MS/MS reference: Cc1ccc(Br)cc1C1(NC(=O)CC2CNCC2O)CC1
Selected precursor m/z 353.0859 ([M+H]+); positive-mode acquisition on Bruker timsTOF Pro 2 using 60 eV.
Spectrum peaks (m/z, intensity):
(67.0422, 5)
(68.0502, 22)
(80.0503, 17)
(82.0658, 37)
(92.0500, 16)
(110.0607, 23)
(115.0548, 84)
(128.0636, 16)
(129.0703, 100)
(130.0779, 76)
(132.0821, 4)
(226.0248, 4)
CCS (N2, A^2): 174.6
